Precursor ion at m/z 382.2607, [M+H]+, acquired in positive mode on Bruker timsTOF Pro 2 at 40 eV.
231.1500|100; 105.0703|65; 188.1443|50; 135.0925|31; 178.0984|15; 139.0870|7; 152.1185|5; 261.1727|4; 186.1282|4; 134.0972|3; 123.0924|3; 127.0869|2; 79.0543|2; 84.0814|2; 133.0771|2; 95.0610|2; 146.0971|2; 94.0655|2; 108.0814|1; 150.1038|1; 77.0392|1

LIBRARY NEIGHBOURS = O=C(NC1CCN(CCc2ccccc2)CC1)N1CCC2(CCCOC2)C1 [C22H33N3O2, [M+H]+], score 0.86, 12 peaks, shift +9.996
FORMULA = C22H31N5O
FRAGMENTS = 231.1500 C14H19N2O+, 188.1443 C13H18N+, 178.0984 C9H12N3O+, 135.0925 C8H11N2+, 105.0703 C8H9+
SMILES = Cn1cc(C2CCN(C(=O)NC3CCN(CCc4ccccc4)CC3)C2)cn1
